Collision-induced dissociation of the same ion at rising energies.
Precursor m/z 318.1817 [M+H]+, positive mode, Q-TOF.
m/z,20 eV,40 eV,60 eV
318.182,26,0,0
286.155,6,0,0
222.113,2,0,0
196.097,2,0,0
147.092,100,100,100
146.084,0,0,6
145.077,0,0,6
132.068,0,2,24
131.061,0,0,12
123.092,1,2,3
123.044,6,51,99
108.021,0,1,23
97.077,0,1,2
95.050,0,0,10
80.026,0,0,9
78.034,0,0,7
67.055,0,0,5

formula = C17H23N3O3
smiles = CCc1occc1C(=O)N1CC(OC)CC1c1nc(C)c(C)[nH]1
